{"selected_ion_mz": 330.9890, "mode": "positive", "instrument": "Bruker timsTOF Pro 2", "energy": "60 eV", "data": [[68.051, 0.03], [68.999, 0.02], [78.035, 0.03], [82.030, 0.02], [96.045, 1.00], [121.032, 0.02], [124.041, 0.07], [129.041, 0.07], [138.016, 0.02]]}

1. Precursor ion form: [M+H]+
2. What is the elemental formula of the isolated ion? C12H10BrF2N2O2+
3. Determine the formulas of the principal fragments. 124.041 C6H6NO2+, 68.051 C4H6N+
4. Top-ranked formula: C12H9BrF2N2O2
5. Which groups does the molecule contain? amide; benzene ring; aryl fluoride; aryl bromide
6. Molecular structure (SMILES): Cc1cc(CC(=O)Nc2c(F)cc(Br)cc2F)no1
